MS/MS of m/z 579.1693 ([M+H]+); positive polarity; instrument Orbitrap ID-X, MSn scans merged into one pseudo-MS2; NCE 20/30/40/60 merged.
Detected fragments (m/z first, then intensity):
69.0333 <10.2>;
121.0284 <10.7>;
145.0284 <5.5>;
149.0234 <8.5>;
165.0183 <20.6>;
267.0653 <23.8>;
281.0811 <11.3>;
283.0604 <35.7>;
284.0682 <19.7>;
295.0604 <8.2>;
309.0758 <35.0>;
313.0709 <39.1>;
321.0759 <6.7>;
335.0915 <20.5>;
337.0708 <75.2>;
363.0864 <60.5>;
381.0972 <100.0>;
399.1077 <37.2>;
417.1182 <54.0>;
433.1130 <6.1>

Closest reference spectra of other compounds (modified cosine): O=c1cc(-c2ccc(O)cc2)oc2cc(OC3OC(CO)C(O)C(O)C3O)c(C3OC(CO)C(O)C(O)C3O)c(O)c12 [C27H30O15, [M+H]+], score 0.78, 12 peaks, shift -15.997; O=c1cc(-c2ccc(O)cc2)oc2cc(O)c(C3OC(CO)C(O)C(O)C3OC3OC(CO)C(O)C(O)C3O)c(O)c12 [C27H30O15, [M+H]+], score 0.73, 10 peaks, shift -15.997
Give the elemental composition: C27H30O14
So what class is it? Flavonoids / Flavonoid glycosides
What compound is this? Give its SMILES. CC1OC(Oc2cc(O)c3c(=O)cc(-c4ccc(O)cc4)oc3c2C2OC(CO)C(O)C(O)C2O)C(O)C(O)C1O
